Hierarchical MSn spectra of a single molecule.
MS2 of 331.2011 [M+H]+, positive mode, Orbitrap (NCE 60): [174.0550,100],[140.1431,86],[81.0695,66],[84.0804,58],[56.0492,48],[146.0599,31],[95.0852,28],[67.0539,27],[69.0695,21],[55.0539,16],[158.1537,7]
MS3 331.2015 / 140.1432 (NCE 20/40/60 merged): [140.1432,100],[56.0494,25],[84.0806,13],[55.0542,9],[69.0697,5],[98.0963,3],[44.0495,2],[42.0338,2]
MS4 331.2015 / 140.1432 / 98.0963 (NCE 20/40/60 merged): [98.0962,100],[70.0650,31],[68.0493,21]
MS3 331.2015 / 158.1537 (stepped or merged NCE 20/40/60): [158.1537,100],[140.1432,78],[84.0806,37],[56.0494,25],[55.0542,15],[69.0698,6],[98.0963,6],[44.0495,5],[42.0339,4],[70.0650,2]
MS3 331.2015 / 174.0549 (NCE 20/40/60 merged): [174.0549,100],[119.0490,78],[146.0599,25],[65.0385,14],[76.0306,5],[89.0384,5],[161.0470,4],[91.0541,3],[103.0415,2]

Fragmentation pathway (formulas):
C19H27N2O3+, minus C10H9NO3 gives C9H18N+, minus C3H6 gives C6H12N+
C19H27N2O3+, minus C10H7NO2 gives C9H20NO+
C19H27N2O3+, minus C9H19NO gives C10H8NO2+
Question: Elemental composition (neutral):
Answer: C19H26N2O3
Question: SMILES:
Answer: COc1ccc2[nH]c(C(=O)N3CCC(CC(C)(C)O)CC3)cc2c1
